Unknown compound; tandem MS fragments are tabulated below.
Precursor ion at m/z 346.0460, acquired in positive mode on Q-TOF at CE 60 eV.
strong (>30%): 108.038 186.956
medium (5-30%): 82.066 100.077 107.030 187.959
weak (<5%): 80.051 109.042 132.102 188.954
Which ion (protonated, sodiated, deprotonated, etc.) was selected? [M+H]+. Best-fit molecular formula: C14H17BrFNO3. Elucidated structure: COC1CC(CO)N(C(=O)Cc2cc(F)ccc2Br)C1. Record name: 2-(2-bromo-5-fluorophenyl)-1-[(2S,4R)-2-(hydroxymethyl)-4-methoxypyrrolidin-1-yl]ethan-1-one.
